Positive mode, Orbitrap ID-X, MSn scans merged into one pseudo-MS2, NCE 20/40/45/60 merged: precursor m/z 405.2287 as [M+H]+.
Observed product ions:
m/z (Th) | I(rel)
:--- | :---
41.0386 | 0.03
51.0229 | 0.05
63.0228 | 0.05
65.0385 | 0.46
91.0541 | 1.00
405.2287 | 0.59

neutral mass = 404.2212
formula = C24H28N4O2
fragments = 91.0541 C7H7+; 51.0229 C4H3+
diagnostic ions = 91.0541 = benzyl/tropylium
rdbe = 13
smiles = CCN(CC)c1nc2cc(C(=O)NCC3CC3)ccc2c(=O)n1Cc1ccccc1
